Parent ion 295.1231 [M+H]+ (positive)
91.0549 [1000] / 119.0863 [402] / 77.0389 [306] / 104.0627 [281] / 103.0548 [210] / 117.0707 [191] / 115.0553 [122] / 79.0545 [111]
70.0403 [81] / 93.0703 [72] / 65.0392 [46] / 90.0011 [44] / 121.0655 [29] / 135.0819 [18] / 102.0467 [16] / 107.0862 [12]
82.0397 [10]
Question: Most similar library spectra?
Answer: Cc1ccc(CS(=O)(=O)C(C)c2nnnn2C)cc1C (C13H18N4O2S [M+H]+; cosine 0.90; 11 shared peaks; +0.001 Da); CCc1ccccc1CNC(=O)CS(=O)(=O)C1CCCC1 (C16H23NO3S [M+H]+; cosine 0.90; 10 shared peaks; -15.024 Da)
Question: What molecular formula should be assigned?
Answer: C13H18N4O2S
Question: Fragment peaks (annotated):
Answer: 119.0863 C9H11+, 117.0707 C9H9+, 104.0627 C8H8+, 103.0548 C8H7+, 90.0011 C2H4NOS+, 77.0389 C6H5+, 70.0403 C2H4N3+
Question: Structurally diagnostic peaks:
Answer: 77.0389 = phenyl
Question: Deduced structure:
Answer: Cc1cc(C)c(S(=O)(=O)NCCn2cncn2)c(C)c1
Question: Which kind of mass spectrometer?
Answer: Bruker timsTOF Pro 2
Question: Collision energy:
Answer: 60 eV
Question: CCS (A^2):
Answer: 167.6
